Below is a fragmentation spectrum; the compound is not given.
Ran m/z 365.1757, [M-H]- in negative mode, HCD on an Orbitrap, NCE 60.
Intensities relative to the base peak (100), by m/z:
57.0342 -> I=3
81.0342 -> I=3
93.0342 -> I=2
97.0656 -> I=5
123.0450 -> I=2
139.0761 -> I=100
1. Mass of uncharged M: 366.1831
2. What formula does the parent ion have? C23H25O4-
3. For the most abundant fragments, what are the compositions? 139.0761 C8H11O2-; 97.0656 C6H9O-; 81.0342 C5H5O-
4. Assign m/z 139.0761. C8H11O2-
5. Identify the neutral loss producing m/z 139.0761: C15H14O2
6. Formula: C23H26O4
7. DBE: 11
8. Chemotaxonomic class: Organoheterocyclic compounds > Benzopyrans > 1-benzopyrans
9. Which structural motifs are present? ketone, benzene ring
10. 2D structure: CC1(C)CC(=O)C(C2C3=C(CC(C)(C)CC3=O)Oc3ccccc32)C(=O)C1
